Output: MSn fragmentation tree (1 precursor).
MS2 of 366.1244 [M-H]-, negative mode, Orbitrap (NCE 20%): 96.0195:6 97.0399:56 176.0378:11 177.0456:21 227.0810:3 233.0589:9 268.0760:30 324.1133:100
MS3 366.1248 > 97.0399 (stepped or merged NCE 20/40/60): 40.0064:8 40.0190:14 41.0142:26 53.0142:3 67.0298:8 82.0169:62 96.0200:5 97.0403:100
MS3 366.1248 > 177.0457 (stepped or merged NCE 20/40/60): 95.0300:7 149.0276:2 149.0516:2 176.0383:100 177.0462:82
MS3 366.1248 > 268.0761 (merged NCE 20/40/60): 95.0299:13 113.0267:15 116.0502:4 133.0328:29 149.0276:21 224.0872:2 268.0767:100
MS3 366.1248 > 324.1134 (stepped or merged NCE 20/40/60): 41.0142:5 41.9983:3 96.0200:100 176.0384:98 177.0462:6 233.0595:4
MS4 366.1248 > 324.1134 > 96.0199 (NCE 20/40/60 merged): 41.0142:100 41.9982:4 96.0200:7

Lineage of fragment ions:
C20H17FN3O3- -(C16H12FNO2)-> C4H5N2O-
C20H17FN3O3- -(C8H12FNO3)-> C12H5N2-
C20H17FN3O3- -(C2H2O)-> C18H15FN3O2-
Formula: C20H18FN3O3
Smiles: Cc1cc(NC(=O)C(Cc2ccccc2)NC(=O)c2ccc(F)cc2)no1
